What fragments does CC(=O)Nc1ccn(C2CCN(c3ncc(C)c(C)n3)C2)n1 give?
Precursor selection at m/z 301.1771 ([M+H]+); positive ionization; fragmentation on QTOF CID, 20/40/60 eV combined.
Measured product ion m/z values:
80.0492, 8
107.0605, 17
147.0907, 6
160.0876, 10
161.0948, 23
174.1032, 13
176.1187, 100
301.1775, 95
